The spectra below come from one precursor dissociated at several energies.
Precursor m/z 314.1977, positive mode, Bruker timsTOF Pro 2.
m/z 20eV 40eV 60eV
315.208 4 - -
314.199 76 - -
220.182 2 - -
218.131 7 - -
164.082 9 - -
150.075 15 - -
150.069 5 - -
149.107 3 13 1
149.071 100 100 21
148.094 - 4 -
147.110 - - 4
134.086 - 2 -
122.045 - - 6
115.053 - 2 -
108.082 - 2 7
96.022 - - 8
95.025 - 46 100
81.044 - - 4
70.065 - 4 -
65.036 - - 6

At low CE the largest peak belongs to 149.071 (C8H9N2O+); by high CE, 95.025 (C4H3N2O+) is largest.
Adduct: [M+H]+
Formula: C17H23N5O
Smiles: Cc1nn(C)cc1C1CCCN1C(=O)c1cnn(C2CCC2)c1
